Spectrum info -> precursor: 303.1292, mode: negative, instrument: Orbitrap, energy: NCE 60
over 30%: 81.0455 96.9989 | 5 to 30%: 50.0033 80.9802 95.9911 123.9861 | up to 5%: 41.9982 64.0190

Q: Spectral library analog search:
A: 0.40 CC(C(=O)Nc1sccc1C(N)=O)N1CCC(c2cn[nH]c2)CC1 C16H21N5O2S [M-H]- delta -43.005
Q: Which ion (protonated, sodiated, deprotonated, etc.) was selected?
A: [M-H]-
Q: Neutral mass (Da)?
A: 304.1358
Q: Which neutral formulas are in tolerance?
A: C15H20N4OS (+2.3 ppm), C20H17FN2 (-3.6 ppm), C13H22FN2O3P (+4.2 ppm); 15 CHNOPSFCl formulas within 5 ppm
Q: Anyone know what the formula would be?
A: C15H20N4OS
Q: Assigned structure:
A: Cc1nccn1CC1CCN(C(=O)Nc2cccs2)CC1
